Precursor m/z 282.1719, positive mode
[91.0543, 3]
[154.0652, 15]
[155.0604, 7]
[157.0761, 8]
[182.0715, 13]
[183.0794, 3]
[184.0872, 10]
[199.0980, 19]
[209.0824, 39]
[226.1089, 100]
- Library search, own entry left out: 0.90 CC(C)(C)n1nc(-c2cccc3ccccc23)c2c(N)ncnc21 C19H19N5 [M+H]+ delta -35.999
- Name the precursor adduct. [M+H]+
- What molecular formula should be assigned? C16H19N5
- Ion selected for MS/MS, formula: C16H20N5+
- What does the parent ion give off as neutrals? C4H8 (butene) to 226.1089
- Enter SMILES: Cc1ccc(-c2nn(C(C)(C)C)c3ncnc(N)c23)cc1
- MS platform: Orbitrap ID-X
- Collision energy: NCE 60
